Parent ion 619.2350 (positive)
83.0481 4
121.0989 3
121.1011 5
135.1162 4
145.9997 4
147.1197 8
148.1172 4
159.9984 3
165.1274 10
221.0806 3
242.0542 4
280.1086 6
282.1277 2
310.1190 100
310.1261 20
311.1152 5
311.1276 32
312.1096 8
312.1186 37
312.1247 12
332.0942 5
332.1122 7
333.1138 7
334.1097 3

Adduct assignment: [2M+H]+. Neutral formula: C16H20ClNO3. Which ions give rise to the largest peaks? 310.1190 C16H21ClNO3+; 280.1086 C15H19ClNO2+; 165.1274 C11H17O+. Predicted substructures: amide, furan, aryl chloride. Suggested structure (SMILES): O=C(c1ccoc1Cl)N1CC2(CCC2)C1C1CCOCC1. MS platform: Bruker timsTOF Pro 2. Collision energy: 20 eV. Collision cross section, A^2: 236.7.
